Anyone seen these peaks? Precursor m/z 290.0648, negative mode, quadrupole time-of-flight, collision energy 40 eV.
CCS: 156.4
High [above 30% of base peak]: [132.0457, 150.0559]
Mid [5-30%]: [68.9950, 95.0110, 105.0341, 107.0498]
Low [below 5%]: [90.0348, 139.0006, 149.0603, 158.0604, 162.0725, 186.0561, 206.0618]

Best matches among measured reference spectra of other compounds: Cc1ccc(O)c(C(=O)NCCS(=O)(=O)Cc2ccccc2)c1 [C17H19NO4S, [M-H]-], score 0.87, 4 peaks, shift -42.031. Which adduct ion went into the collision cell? [M-H]-. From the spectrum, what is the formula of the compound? C12H12F3NO4. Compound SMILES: Cc1ccc(C(=O)NC(CC(=O)O)C(F)(F)F)c(O)c1.
